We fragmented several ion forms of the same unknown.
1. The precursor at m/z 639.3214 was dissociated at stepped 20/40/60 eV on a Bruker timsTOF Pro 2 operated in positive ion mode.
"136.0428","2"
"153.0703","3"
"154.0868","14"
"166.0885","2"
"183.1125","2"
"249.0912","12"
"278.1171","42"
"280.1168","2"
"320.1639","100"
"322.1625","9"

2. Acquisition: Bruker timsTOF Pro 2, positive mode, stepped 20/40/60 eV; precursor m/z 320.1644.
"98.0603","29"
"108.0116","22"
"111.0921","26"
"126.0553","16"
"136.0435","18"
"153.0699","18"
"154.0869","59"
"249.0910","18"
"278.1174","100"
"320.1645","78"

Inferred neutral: 319.1571 from 639.3214 as [2M+H]+; 319.1571 from 320.1644 as [M+H]+
1. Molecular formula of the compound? C13H25N3O4S
2. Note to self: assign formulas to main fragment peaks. from the [2M+H]+ precursor, 320.1639 C13H26N3O4S+, 278.1171 C10H20N3O4S+, 154.0868 C8H12NO2+
3. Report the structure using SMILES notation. N1CC(C(=O)NCCCN(C(C)C)S(C)(=O)=O)CCC1=O
